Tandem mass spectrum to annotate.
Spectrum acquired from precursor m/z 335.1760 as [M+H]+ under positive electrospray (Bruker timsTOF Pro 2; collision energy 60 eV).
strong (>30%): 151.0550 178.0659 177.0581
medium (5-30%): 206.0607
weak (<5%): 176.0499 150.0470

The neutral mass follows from [M+H]+ as 335.1760 - 1.0073 = 334.1687 Da.
Candidate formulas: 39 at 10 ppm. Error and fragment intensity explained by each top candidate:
C12H24FN6O2P +1.5 ppm, 85%
C21H22N2O2 +1.8 ppm, 100%
C11H20F2N8O2 +3.0 ppm, 85%
C16H20F2N6 -9.1 ppm, 61%
C17H18N8 +9.8 ppm, 97%
The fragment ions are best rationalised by C21H22N2O2 (delta +1.8 ppm, RDBE 12).
Top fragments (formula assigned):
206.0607 C14H8NO+, loss of C7H15NO
178.0659 C13H8N+, loss of C8H15NO2
177.0581 C13H7N+, loss of C8H16NO2
176.0499 C13H6N+, loss of C8H17NO2
151.0550 C12H7+, loss of C9H16N2O2
It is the C21H22N2O2 compound drawn as CCOC1CCN(C(=O)c2ccccc2-c2ccccc2C#N)CC1.
